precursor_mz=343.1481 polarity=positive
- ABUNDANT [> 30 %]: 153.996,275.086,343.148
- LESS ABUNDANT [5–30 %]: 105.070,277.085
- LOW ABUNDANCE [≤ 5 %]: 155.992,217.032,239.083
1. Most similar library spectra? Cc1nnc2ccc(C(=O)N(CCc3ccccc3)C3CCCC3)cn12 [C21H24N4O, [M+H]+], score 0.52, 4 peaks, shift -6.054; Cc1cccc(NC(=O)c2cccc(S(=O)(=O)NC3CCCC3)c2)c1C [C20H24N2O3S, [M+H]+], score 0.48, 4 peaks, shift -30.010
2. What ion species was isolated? [M+H]+
3. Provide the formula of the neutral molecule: C19H22N2O2S
4. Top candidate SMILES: c1(C(N)=O)ccc(C(=O)N(CCc2ccccc2)C2CCCC2)s1
5. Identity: N2-cyclopentyl-N2-(2-phenylethyl)thiophene-2,5-dicarboxamide
6. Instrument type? Bruker timsTOF Pro 2
7. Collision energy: 20 eV
8. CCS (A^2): 181.2
